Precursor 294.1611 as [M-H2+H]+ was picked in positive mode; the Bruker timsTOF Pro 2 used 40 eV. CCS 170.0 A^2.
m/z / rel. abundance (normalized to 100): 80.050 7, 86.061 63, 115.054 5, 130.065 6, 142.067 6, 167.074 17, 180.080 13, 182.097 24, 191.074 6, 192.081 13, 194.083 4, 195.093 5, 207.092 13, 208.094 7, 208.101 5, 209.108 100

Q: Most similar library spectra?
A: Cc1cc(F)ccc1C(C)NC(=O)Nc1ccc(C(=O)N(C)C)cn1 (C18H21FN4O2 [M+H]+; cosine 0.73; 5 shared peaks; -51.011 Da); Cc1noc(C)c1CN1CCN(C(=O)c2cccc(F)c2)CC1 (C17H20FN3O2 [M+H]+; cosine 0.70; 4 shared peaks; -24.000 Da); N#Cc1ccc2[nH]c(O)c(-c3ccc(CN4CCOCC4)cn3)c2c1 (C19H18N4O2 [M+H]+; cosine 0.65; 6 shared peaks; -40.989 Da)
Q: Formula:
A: C18H21N3O
Q: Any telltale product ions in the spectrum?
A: 130.065 = indolylmethyl (quinolinium)
Q: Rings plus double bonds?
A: 10
Q: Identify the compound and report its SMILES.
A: c1ccc2c(CC3COCCN3Cc3cc[nH]c3)c[nH]c2c1
